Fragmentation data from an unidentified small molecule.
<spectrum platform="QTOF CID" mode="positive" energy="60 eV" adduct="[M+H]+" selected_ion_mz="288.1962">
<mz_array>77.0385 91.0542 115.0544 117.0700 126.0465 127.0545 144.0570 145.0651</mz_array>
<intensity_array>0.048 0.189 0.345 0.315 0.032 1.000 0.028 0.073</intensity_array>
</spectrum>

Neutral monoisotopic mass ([M+H]+): 288.1962 - 1.0073 = 287.1889 Da
Candidates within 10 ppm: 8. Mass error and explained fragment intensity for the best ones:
C11H25N7S -1.0 ppm, 12%
C18H25NO2 +1.4 ppm, 100%
C8H23F2N7O2 +2.8 ppm, 53%
C11H22FN7O +6.7 ppm, 15%
Top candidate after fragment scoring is C18H25NO2 at +1.4 ppm with RDBE 7.
What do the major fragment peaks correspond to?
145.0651 C10H9O+, loss of C8H17NO
127.0545 C10H7+, loss of C8H19NO2
117.0700 C9H9+, loss of C9H17NO2
115.0544 C9H7+, loss of C9H19NO2
91.0542 C7H7+, loss of C11H19NO2; benzyl/tropylium
Candidate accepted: CC(C)c1ccc(C2CC2C(=O)NCC2CCOC2)cc1, C18H25NO2.
